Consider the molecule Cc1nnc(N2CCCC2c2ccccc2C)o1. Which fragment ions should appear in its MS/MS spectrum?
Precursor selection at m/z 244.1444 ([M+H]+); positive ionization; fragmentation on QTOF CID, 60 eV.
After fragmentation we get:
abundant (30-100%): m/z 129.070 [C10H9+] 128.062 [C10H8+] 115.055 [C9H7+] 105.070 [C8H9+] 91.055 [C7H7+]
less abundant (5-30%): m/z 127.055 [C10H7+] 117.070 [C9H9+] 103.055 [C8H7+] 83.025 [C3H3N2O+] 79.055 [C6H7+] 77.039 [C6H5+]
low abundance (0-5%): m/z 102.047 [C8H6+]
